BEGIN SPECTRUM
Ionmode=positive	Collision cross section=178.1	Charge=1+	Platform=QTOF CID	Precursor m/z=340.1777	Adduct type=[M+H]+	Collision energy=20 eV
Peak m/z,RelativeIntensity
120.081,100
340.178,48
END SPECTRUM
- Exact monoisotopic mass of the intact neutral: 339.1695
- Formula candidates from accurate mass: C9H23FN9O2P (+2.3 ppm), C18H21N5O2 (+2.6 ppm), C12H23F2N5O4 (-4.1 ppm), C14H27ClFN3O3 (-6.1 ppm), C13H19F2N9 (-8.0 ppm); 33 CHNOPSFCl formulas within 10 ppm
- Determine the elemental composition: C18H21N5O2
- Assign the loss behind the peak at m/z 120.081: C10H12N4O2
- Best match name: 2-methyl-5-(4-{2-[methyl(phenyl)amino]acetyl}piperazin-1-yl)-1,3-oxazole-4-carbonitrile
- Report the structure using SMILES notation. Cc1nc(C#N)c(N2CCN(C(=O)CN(C)c3ccccc3)CC2)o1
